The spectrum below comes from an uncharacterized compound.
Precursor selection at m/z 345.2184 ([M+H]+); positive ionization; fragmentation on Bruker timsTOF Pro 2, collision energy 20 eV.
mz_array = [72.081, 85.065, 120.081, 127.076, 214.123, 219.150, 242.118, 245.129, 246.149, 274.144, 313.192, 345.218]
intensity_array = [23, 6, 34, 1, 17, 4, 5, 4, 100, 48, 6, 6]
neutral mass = 344.2100
precursor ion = C20H29N2O3+
fragments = 274.144 C16H20NO3+; 246.149 C15H20NO2+; 120.081 C8H10N+
neutral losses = C4H9N (pyrrolidine) to 274.144
diagnostic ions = 120.081 = phenylalanine immonium
formula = C20H28N2O3
rdbe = 8
groups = amide, methoxy, benzene ring, pyrrolidine
smiles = C1CCC1(CC(=O)NC(Cc1ccccc1)C(=O)N1CCCC1)OC
